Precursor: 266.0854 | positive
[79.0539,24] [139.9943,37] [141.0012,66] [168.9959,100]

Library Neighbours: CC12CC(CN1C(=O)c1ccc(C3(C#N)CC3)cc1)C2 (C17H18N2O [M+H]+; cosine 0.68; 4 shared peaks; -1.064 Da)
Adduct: [M+H-CH3OH]+
Neutral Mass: 297.1035
Candidate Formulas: C14H19NO4S (+2.9 ppm), C10H19NO9 (-5.5 ppm), C13H22Cl2FNO (-6.4 ppm), C11H23NO4S2 (-8.5 ppm); 29 CHNOPSFCl formulas within 10 ppm
Formula: C14H19NO4S
Fragments: 168.9959 C7H5O3S+, 141.0012 C6H5O2S+, 139.9943 C6H4O2S+
Groups: ester, amide, methoxy, thiophene
Smiles: COC(=O)c1ccc(C(=O)NC2CCCCC2OC)s1
Instrument: Bruker timsTOF Pro 2
Collision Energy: 60 eV
Ccs: 159.3
